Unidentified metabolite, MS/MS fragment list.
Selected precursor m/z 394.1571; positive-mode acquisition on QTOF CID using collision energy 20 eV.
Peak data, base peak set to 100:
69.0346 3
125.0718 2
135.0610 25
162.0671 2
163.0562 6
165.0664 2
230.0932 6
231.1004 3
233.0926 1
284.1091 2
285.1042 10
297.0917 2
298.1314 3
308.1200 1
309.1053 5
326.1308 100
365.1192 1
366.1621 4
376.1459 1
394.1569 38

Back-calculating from [M+H]+, 394.1571 - 1.0073 yields a neutral mass of 393.1498 Da.
Elemental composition C22H20FN3O3 (+2.4 ppm, RDBE 14), picked from 119 formulas within 10 ppm.
Formulas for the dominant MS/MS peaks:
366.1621 C21H21FN3O2+, loss of carbon monoxide (CO)
326.1308 C18H17FN3O2+, loss of C4H4O
163.0562 C10H8FO+, loss of C12H13N3O2
135.0610 C9H8F+, loss of C13H13N3O3
Assign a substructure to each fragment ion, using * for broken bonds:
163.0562 *C(=O)C1(c2ccc(F)cc2)CC1
135.0610 *C1(c2ccc(F)cc2)CC1
Taken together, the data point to c1(COc2ccc(NC(=O)C3(c4ccc(F)cc4)CC3)cc2)noc(C2CC2)n1 (C22H20FN3O3).
